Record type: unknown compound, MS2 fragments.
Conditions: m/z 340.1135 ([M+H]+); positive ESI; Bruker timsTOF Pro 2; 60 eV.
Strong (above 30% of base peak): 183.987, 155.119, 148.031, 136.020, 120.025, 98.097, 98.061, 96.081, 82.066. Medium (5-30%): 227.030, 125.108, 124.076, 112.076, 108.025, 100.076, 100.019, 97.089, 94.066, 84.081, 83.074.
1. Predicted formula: C15H18FN3O3S
2. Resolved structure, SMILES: CN1CCC2OCCN(S(=O)(=O)c3ccc(F)cc3C#N)C2C1
